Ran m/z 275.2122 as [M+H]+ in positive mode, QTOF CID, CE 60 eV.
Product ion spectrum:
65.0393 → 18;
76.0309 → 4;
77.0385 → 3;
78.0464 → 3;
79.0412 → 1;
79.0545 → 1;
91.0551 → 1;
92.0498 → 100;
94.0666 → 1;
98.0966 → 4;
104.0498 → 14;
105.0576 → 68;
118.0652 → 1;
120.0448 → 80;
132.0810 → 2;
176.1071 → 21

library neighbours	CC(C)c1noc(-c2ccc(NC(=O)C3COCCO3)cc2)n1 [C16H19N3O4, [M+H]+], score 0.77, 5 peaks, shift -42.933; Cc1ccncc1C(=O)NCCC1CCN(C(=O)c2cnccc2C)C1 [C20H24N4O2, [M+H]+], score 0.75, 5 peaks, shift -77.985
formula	C17H26N2O
fragments	176.1071 C11H14NO+, 120.0448 C7H6NO+, 105.0576 C7H7N+, 104.0498 C7H6N+, 98.0966 C6H12N+, 92.0498 C6H6N+, 76.0309 C6H4+, 65.0393 C5H5+
smiles	C(Nc1ccc(C(=O)N2CCCCC2C)cc1)C(C)C
